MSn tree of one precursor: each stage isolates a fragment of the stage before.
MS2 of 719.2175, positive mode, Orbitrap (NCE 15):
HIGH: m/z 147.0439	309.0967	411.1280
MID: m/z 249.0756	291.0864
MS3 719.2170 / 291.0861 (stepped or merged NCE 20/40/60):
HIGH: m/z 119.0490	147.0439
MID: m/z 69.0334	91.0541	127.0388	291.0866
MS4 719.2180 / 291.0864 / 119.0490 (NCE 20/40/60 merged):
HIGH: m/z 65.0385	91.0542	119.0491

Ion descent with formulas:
C34H39O17+, minus C19H24O11 gives C15H15O6+, minus C7H8O5 gives C8H7O+
Question: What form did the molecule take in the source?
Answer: [M+H]+
Question: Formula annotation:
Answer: C34H38O17
Question: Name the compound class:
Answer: Organic oxygen compounds > Organooxygen compounds
Question: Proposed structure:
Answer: COc1cc(-c2c(C)cc(OC3OC(CO)C(O)C(O)C3O)cc2OC2OC(CO)C(O)C(O)C2OC(=O)C=Cc2ccc(O)cc2)oc(=O)c1
Question: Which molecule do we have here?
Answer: Aloenin B
Question: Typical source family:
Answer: Asphodelaceae
